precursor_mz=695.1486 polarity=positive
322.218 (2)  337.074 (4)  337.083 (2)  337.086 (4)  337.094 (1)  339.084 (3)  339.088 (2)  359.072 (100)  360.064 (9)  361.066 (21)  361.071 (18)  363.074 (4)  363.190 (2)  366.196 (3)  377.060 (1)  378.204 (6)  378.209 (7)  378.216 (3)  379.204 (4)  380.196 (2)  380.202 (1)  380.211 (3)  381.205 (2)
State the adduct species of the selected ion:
[2M+Na]+
Molecular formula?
C15H17ClN4OS
Which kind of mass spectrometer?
Bruker timsTOF Pro 2
Energy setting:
20 eV
Collision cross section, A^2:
251.6
